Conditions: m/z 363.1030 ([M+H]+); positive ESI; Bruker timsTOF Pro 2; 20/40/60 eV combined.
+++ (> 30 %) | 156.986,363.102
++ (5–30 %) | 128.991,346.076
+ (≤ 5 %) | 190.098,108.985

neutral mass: 362.0946
formula: C17H16ClFN4O2
smiles: NC(=O)c1ccc(N2CCN(C(=O)c3ccc(F)cc3Cl)CC2)nc1
